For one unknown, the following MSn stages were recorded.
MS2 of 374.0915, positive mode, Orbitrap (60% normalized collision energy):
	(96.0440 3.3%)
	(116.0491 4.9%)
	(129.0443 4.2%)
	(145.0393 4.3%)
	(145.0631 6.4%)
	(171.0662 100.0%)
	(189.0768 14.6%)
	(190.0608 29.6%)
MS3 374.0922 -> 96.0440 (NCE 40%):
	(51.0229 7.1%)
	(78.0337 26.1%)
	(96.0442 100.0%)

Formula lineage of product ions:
C16H16N5O4S+ -(C11H10N4O3S)-> C5H6NO+
adduct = [M+H]+
formula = C16H15N5O4S
smiles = CCOc1ncccc1S(=O)(=O)NC(=O)c1ccc(-n2cnnc2)cc1
